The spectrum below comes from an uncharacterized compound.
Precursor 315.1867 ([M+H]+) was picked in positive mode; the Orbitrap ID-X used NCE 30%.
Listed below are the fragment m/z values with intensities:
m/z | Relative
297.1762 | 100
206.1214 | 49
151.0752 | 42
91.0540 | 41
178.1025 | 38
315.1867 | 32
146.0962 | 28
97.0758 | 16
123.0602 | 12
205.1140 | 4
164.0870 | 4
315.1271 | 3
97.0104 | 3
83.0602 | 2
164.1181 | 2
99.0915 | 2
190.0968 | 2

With [M+H]+ as the ion type, we get M = 315.1867 - 1.0073 = 314.1794.
The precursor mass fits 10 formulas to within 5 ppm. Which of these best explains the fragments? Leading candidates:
C19H23FN2O -0.1 ppm, 86%
C9H21F3N8O +1.2 ppm, 70%
C11H27FN4O3S +2.0 ppm, 44%
C16H24F2N2O2 -3.7 ppm, 68%
C12H20F2N8 +4.9 ppm, 57%
In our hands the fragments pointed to C19H23FN2O: -0.1 ppm, RDBE 9.
Explaining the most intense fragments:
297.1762 C19H22FN2+, loss of water (H2O)
206.1214 C12H15FN2+, loss of C7H9O
178.1025 C11H13FN+, loss of C8H11NO
146.0962 C10H12N+, loss of C9H12FNO
91.0540 C7H7+, loss of C12H17FN2O; benzyl/tropylium
Parts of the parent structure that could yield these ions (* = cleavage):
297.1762 *C(CN1CCN(Cc2ccccc2)CC1)c1ccc(F)cc1
206.1214 *C(CN1CCN(*)CC1)c1ccc(F)cc1
91.0540 *Cc1ccccc1
Hit: 2-(4-benzyl-1-piperazinyl)-1-(4-fluorophenyl)ethanol, C19H23FN2O, OC(CN1CCN(Cc2ccccc2)CC1)c1ccc(F)cc1
Stereochemistry: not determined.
